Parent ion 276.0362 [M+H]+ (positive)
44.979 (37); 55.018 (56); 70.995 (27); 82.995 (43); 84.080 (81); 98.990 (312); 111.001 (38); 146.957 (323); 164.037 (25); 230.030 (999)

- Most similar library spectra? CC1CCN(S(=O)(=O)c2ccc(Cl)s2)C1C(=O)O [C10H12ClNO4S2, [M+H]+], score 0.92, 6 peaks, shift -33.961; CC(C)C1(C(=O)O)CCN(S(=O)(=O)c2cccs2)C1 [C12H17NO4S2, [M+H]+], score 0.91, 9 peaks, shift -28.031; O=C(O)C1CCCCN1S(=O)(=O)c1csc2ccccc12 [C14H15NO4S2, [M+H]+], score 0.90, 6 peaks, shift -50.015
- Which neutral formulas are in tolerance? C10H13NO4S2 (+1.2 ppm), C6H9F3N3O4P (+2.4 ppm), C11H12ClFNO2P (+4.0 ppm); 19 CHNOPSFCl formulas within 5 ppm
- Best-fit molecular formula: C10H13NO4S2
- Give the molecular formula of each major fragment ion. 230.030 C9H12NO2S2+; 146.957 C4H3O2S2+; 84.080 C5H10N+; 82.995 C4H3S+; 55.018 C3H3O+
- Can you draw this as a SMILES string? C(=O)(O)C1CCCCN1S(=O)(=O)c1cccs1
- Instrument: Orbitrap ID-X
- Energy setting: NCE 15/20/60 merged
